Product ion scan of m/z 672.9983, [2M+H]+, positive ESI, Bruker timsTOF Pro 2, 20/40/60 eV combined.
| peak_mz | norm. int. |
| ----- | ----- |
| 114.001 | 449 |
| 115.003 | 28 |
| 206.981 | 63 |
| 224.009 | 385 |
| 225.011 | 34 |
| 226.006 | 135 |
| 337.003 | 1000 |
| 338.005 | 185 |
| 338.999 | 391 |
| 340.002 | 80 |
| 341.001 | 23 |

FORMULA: C12H8ClF3N2O2S
FRAGMENTS: 224.009 C8H6ClF3NO+, 114.001 C4H4NOS+
SMILES: O=C(NCc1csc(=O)[nH]1)c1cc(Cl)cc(C(F)(F)F)c1
